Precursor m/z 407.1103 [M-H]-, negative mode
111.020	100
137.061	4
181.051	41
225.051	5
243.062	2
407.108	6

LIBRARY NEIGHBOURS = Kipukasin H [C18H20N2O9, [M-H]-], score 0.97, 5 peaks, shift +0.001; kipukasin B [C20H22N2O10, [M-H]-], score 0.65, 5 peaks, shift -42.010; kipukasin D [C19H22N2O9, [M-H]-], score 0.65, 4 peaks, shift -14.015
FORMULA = C18H20N2O9
FRAGMENTS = 225.051 C9H9N2O5-, 181.051 C9H9O4-, 137.061 C8H9O2-, 111.020 C4H3N2O2-
CLASS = Nucleosides, nucleotides, and analogues > Pyrimidine nucleosides
NP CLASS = Carbohydrates / Nucleosides / Pyrimidine nucleos(t)ides
SMILES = O1C(CO)C(OC(=O)c2c(C)cc(O)cc2OC)C(O)C1n1ccc(=O)[nH]c1=O
NAME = Kipukasin I
REPORTED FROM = Aspergillus versicolor
INSTRUMENT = Orbitrap ID-X
COLLISION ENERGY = 20% (normalized)
